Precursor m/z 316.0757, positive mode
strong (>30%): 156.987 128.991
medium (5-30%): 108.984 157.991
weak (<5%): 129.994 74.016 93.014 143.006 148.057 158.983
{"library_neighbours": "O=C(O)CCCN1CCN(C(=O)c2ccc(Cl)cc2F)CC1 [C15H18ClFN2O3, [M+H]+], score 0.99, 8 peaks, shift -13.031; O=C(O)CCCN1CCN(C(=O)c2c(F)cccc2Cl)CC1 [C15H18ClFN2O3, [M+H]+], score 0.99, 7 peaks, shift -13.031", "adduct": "[M+H]+", "formula": "C14H15ClFNO4", "precursor_ion": "C14H16ClFNO4+", "fragments": "156.987 C7H3ClFO+, 128.991 C6H3ClF+, 108.984 C6H2Cl+", "smiles": "COCC1(C(=O)O)CCCN1C(=O)c1c(F)cccc1Cl", "instrument": "Bruker timsTOF Pro 2", "collision_energy": "60 eV", "ccs": "159.6"}
